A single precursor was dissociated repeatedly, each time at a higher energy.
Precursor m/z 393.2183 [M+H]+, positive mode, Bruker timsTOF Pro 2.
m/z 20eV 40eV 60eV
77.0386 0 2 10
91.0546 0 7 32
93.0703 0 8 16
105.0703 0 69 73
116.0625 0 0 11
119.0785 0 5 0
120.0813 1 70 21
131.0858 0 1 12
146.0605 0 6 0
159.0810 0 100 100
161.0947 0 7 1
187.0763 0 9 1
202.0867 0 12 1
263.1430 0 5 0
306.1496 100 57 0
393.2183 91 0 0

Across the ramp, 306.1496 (C20H20NO2+) is the base peak at the low end and 159.0810 (C11H11O+) at the high end.
Fragments	306.1496 C20H20NO2+, 202.0867 C12H12NO2+, 159.0810 C11H11O+, 131.0858 C10H11+, 120.0813 C8H10N+, 116.0625 C9H8+, 105.0703 C8H9+, 93.0703 C7H9+
Formula	C24H28N2O3
Smiles	Cc1ccc2c(CC(=O)NCc3ccc(CN4CCOCC4)cc3)coc2c1C
